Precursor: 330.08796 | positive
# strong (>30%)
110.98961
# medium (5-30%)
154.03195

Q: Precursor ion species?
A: [M+H]+
Q: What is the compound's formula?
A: C14H14F3N3OS
Q: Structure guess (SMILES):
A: O=C(NCCn1nc(C(F)(F)F)cc1C1CC1)c1ccsc1
Q: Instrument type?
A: Orbitrap ID-X
Q: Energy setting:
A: NCE 60%
